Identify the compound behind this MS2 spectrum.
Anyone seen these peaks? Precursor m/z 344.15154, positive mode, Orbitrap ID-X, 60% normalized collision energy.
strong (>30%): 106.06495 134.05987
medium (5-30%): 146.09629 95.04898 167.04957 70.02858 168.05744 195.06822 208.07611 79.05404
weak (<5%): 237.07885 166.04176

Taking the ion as [M+H]+, the neutral mass is 344.15154 - 1.0073 = 343.1443 Da.
formula_candidates=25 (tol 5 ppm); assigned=C19H22ClN3O; error=-2.6 ppm; rdbe=10
What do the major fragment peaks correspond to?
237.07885 C12H14ClN2O+, loss of C7H9N
195.06822 C10H12ClN2+, loss of C9H11NO
168.05744 C9H11ClN+, loss of C10H12N2O
166.04176 C9H9ClN+, loss of C10H14N2O
146.09629 C10H12N+, loss of C9H11ClN2O
134.05987 C8H8NO+, loss of C11H15ClN2
106.06495 C7H8N+, loss of C12H15ClN2O
79.05404 C6H7+, loss of C13H16ClN3O
70.02858 C3H4NO+, loss of C16H19ClN2
Assigned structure c1ccccc1N(C)C(=O)N1CCN(c2ccc(C)c(Cl)c2)CC1; molecular formula C19H22ClN3O.
